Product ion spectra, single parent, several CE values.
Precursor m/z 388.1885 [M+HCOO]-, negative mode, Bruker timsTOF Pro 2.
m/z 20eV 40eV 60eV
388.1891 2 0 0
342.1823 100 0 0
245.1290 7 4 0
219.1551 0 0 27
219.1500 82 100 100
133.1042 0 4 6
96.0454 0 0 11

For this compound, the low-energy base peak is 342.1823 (C19H24N3O3-) and the high-energy base peak is 219.1500 (C13H19N2O-).
Fragments: 342.1823 C19H24N3O3-; 219.1500 C13H19N2O-; 96.0454 C5H6NO-
Formula: C19H25N3O3
Smiles: N(CC(C)(C)c1cccc(C)c1)C(=O)CNC(=O)NCc1ccco1
